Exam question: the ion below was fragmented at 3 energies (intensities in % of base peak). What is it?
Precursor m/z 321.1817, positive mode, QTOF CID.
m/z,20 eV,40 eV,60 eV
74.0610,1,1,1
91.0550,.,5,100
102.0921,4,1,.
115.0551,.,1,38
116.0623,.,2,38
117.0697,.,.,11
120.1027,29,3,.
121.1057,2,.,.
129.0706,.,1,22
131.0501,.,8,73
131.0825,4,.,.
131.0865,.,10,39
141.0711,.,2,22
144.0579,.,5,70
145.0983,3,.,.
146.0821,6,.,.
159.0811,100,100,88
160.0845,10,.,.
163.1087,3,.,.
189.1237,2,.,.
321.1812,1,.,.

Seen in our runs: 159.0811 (C11H11O+) tops the low-energy scan, 91.0550 (C7H7+) tops the high-energy scan.
Adduct: [M+H]+
Fragments: 159.0811 C11H11O+; 144.0579 C10H8O+; 141.0711 C11H9+; 131.0865 C10H11+; 131.0501 C9H7O+; 129.0706 C10H9+; 120.1027 C5H14NO2+; 117.0697 C9H9+
Formula: C17H24N2O4
Smiles: COCCC(CO)NC(=O)NC(C)c1oc2ccccc2c1C
